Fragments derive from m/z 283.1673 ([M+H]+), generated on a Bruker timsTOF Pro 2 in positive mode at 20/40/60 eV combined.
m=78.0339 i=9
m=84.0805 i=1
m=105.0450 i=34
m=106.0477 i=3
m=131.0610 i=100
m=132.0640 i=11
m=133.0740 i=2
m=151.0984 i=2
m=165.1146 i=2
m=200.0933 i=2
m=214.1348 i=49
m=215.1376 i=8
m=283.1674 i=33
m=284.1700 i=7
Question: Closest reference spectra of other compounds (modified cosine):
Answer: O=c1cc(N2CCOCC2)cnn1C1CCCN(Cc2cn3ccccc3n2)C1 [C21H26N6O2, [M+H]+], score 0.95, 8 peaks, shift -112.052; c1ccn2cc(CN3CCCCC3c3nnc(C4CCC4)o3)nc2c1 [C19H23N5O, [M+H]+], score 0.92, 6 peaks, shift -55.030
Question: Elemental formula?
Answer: C15H18N6
Question: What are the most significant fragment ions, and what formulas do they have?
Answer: 214.1348 C13H16N3+, 131.0610 C8H7N2+, 105.0450 C6H5N2+
Question: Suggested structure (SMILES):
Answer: c1ccn2cc(CN3CCCCC3c3nc[nH]n3)nc2c1
